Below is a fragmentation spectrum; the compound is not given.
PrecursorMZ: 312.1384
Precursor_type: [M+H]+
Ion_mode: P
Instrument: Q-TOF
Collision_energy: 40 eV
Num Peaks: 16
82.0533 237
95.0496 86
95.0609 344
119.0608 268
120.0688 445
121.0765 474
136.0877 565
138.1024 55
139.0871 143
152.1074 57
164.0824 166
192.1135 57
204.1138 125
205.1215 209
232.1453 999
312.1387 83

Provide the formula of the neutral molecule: C14H21N3O3S
Which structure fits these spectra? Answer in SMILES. CS(=O)(=O)C1(C(=O)NC2CCc3nccn3C2)CCCC1
